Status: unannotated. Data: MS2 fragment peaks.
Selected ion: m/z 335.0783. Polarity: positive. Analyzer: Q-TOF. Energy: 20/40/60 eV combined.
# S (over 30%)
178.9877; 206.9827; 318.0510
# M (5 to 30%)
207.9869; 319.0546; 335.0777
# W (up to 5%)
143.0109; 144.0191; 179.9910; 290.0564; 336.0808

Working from [M+H]+: M = 335.0783 - 1.0073 = 334.0710 Da.
Searched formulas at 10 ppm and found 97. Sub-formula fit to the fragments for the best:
C15H15N2O5P -2.5 ppm, 92%
C9H11F5N4O4 +2.9 ppm, 92%
C16H15ClN2O4 -3.0 ppm, 92%
C8H20FN4O3PS2 +3.5 ppm, 95%
C14H14ClF3N2O2 +4.3 ppm, 96%
Note: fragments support C14H14ClF3N2O2 best. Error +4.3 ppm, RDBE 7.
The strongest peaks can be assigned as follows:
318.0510 C14H12ClF3NO2+, loss of ammonia (H3N)
290.0564 C13H12ClF3NO+, loss of formamide (or NH3 + CO) (CH3NO)
206.9827 C8H3ClF3O+, loss of C6H12N2O
178.9877 C7H3ClF3+, loss of C7H12N2O2
Annotation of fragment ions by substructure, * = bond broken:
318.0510 *C(=O)C1CN(C(=O)c2cc(Cl)cc(C(F)(F)F)c2)CC1C
290.0564 *C1CN(C(=O)c2cc(Cl)cc(C(F)(F)F)c2)CC1C
206.9827 *C(=O)c1cc(Cl)cc(C(F)(F)F)c1
178.9877 *c1cc(Cl)cc(C(F)(F)F)c1
Spectrum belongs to (3S,4S)-1-[3-chloro-5-(trifluoromethyl)benzoyl]-4-methylpyrrolidine-3-carboxamide (C14H14ClF3N2O2); structure given as CC1CN(C(=O)c2cc(Cl)cc(C(F)(F)F)c2)CC1C(N)=O.
Stereochemical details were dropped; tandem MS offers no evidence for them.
